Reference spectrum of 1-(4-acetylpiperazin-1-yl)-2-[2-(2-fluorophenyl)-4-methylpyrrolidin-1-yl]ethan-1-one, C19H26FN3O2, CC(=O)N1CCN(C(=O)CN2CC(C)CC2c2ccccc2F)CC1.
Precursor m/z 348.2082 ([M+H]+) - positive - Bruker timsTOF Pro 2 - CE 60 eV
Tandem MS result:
>30%: 109.045 [C7H6F+], 123.061 [C8H8F+], 135.061 [C9H8F+], 163.092 [C11H12F+]
5-30%: 68.050 [C4H6N+], 115.055, 121.045 [C8H6F+], 128.062, 133.045 [C9H6F+], 134.053 [C9H7F+], 143.086 [C11H11+], 146.053 [C10H7F+], 147.060 [C10H8F+], 148.069 [C10H9F+], 161.076 [C11H10F+], 192.119 [C12H15FN+]
Collision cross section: 177.7
